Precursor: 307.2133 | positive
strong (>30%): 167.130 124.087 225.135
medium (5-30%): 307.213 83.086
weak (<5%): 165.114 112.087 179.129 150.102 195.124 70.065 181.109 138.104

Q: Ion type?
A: [M+H]+
Q: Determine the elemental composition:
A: C16H26N4O2
Q: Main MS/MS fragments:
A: 225.135 C10H17N4O2+, 167.130 C8H15N4+, 124.087 C6H10N3+
Q: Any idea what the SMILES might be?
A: CC(C)c1nnc2n1CCN(C(=O)COC1CCCCC1)C2
Q: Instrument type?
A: Bruker timsTOF Pro 2
Q: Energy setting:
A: 40 eV
Q: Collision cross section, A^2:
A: 177.8
